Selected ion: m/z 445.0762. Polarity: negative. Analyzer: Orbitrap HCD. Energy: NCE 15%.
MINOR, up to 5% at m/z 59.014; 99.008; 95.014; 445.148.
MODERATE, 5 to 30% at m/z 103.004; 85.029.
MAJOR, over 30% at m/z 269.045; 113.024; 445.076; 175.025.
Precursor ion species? [M-H]-
Determine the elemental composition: C21H18O11
What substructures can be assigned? carboxylic acid; phenol; alcohol; glycoside; benzene ring
Name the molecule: apigenin-7-O-glucuronide
Connectivity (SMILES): O=C(O)C1OC(Oc2cc(O)c3c(=O)cc(-c4ccc(O)cc4)oc3c2)C(O)C(O)C1O
Where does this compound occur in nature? Tanacetum parthenium, Scutellaria baicalensis, among others
